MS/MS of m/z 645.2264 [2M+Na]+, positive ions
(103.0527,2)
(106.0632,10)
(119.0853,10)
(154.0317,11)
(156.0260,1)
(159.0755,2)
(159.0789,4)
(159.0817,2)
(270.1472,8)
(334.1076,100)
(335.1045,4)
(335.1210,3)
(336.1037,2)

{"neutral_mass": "311.1191", "formula": "C15H21NO4S", "smiles": "CCc1ccc(CS(=O)(=O)N(CC(=O)O)C2CCC2)cc1", "instrument": "Bruker timsTOF Pro 2", "collision_energy": "20/40/60 eV combined", "ccs": "252.5"}
